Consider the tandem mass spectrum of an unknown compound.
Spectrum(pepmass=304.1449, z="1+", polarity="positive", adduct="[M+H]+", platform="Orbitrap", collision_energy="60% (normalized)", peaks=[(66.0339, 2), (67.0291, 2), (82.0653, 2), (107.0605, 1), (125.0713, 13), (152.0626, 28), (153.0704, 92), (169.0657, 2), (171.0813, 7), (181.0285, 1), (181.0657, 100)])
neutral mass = 303.1372
fragments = 181.0657 C13H9O+; 153.0704 C12H9+; 152.0626 C12H8+
formula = C19H17N3O
smiles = Cc1cc(C)nc(NC(=O)c2ccc(-c3ccccc3)cc2)n1
